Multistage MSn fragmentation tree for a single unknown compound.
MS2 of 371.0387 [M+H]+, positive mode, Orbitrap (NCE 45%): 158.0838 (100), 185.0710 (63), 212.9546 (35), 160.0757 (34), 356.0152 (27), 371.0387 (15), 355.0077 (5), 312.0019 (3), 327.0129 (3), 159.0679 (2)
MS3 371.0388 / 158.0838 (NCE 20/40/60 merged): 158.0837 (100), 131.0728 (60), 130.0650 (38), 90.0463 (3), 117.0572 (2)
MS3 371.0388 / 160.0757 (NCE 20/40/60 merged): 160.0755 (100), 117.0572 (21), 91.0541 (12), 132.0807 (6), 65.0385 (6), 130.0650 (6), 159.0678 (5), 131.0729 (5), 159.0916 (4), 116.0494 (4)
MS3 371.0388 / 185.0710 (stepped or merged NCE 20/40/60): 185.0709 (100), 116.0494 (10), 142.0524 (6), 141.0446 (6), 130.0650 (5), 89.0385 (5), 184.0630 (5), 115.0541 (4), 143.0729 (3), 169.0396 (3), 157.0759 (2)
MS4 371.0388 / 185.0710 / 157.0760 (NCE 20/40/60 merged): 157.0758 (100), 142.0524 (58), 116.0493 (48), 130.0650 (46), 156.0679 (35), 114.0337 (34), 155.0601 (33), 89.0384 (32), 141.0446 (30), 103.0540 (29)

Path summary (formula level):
C18H16BrN2O2+, minus C8H6BrO2 gives C10H10N2+
C18H16BrN2O2+, minus C7H7BrO gives C11H9N2O+, minus CO gives C10H9N2+
- Chemical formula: C18H15BrN2O2
- Canonical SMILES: c1ccc(NC(=O)c2cc(Br)ccc2OC)c2ccc(C)nc12
